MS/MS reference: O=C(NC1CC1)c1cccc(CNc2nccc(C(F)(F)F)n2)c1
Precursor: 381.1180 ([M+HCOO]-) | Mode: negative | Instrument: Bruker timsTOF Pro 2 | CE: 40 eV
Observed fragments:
162.029 : 100
335.112 : 27
252.075 : 7
308.102 : 4
288.095 : 4
232.071 : 3
92.025 : 3
